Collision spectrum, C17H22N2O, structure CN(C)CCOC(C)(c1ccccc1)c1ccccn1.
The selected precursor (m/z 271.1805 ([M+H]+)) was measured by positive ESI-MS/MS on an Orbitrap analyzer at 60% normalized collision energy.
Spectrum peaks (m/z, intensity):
72.080 32
167.073 999
182.096 54
